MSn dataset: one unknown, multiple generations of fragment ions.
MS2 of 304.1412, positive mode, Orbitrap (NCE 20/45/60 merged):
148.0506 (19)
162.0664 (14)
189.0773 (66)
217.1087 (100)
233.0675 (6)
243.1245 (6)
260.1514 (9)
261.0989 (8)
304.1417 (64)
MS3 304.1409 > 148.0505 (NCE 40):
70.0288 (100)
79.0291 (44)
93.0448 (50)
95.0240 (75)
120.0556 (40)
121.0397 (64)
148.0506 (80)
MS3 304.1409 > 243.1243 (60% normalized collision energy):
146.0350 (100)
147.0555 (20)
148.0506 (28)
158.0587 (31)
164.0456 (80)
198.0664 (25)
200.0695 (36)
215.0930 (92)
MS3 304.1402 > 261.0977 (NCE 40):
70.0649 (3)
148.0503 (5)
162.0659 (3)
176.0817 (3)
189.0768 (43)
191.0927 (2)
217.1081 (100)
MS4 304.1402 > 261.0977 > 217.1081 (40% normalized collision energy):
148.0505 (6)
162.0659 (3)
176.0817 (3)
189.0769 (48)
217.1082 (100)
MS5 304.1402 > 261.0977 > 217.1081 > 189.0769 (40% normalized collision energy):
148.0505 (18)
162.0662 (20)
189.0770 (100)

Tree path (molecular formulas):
C14H18N5O3+ -(C7H12N2O2)-> C7H6N3O+
C14H18N5O3+ -(CH3NO2)-> C13H15N4O+
C14H18N5O3+ -(C2H5N)-> C12H13N4O3+ -(CO2)-> C11H13N4O+ -(C2H4)-> C9H9N4O+
{"adduct": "[M+H]+", "formula": "C14H17N5O3", "class": "Organoheterocyclic compounds > Diazinanes > Piperazines", "smiles": "CCn1cc(C(=O)O)c(=O)c2cnc(N3CCNCC3)nc21", "name": "pipemidic acid"}
